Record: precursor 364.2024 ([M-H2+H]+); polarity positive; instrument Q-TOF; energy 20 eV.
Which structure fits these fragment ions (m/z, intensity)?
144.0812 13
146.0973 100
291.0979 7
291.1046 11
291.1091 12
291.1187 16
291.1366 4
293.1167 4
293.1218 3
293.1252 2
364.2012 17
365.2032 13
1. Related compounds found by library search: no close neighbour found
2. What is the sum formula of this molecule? C22H27N3O2
3. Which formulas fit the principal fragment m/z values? 293.1167 C17H15N3O2+; 146.0973 C10H12N+; 144.0812 C10H10N+
4. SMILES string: CCN(CC)C(=O)c1cccc(NC(=O)CN2c3ccccc3CC2C)c1
